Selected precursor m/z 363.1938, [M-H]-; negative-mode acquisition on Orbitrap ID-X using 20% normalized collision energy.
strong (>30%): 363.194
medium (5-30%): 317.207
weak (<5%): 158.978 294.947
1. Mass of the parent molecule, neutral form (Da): 364.2012
2. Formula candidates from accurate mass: C20H24N6O (-0.2 ppm), C17H33O6P (-1.1 ppm), C17H30F2N2O2S (+4.0 ppm); 22 CHNOPSFCl formulas within 5 ppm
3. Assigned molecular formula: C20H24N6O
